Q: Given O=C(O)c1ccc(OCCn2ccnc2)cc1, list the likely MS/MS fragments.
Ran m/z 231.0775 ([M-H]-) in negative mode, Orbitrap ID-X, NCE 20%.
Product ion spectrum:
67.0297 / 15 <C3H3N2->
93.0341 / 100 <C6H5O->
231.0769 / 33 <C12H11N2O3->
